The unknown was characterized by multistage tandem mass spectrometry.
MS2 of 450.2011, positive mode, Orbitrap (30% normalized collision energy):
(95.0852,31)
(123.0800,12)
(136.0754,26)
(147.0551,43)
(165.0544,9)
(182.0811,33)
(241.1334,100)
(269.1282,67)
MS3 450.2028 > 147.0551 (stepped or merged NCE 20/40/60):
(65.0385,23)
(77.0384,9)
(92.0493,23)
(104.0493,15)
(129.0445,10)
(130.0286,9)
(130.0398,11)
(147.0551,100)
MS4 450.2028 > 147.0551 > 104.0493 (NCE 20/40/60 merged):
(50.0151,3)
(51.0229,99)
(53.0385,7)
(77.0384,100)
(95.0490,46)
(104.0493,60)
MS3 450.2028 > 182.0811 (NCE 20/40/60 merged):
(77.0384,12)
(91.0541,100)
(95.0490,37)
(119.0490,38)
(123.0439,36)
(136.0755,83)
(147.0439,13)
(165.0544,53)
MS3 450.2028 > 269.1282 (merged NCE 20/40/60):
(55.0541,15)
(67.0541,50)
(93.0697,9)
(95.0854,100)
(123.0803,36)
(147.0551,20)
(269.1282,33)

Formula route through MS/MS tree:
C25H28N3O5+ -(C17H21NO4)-> C8H7N2O+ -(CHNO)-> C7H6N+
C25H28N3O5+ -(C16H16N2O2)-> C9H12NO3+
C25H28N3O5+ -(C9H11NO3)-> C16H17N2O2+
1. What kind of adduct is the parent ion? [M+H]+
2. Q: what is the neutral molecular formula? C25H27N3O5
3. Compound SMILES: O=C(NC(Cc1ccc(O)cc1)C(=O)O)C1CCC(Cn2cnc3ccccc3c2=O)CC1
